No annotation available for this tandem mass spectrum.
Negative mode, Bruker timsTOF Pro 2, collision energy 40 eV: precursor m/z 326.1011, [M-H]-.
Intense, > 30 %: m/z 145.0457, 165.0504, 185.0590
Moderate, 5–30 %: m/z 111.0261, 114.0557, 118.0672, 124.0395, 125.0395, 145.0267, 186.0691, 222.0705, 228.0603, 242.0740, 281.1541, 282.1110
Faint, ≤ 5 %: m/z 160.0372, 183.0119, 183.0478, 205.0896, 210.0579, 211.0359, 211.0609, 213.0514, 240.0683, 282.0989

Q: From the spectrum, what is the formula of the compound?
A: C16H16F3NO3
Q: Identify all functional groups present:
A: carboxylic acid, amide, benzene ring, pyrrolidine, trifluoromethyl
Q: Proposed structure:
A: O=C(O)C1CCN(C(=O)C2CC2c2ccc(C(F)(F)F)cc2)C1
